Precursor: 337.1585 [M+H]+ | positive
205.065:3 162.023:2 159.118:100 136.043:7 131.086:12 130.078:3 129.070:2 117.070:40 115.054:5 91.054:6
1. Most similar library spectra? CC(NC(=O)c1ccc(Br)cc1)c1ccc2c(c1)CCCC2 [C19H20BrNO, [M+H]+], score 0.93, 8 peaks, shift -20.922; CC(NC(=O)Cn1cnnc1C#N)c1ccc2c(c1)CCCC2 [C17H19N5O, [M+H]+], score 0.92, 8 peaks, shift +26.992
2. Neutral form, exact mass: 336.1508
3. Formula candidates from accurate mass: C17H24N2O3S (+1.4 ppm), C14H25FN2O4S (-2.0 ppm), C15H23F3N2OS (+8.6 ppm), C14H28N2O3S2 (-8.7 ppm), C12H22F2N6OS (-9.4 ppm); 49 CHNOPSFCl formulas within 10 ppm
4. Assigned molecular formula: C17H24N2O3S
5. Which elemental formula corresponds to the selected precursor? C17H25N2O3S+
6. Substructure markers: 91.054 = benzyl/tropylium
7. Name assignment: 1,1-dioxo-N-[1-(5,6,7,8-tetrahydronaphthalen-2-yl)ethyl]-1lambda6-thiomorpholine-4-carboxamide
8. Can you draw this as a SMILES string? CC(NC(=O)N1CCS(=O)(=O)CC1)c1ccc2c(c1)CCCC2
9. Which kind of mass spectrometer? Bruker timsTOF Pro 2
10. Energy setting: 20/40/60 eV combined
11. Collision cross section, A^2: 186.0
